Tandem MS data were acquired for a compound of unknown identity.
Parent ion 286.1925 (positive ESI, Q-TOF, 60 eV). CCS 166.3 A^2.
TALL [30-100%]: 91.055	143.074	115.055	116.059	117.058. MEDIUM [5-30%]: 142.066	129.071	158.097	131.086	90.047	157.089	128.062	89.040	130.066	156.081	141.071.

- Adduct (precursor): [M+H]+
- Give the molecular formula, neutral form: C17H23N3O
- Any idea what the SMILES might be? CC1CN(Cc2ccccc2C(C)(C)C#N)CC1C(N)=O
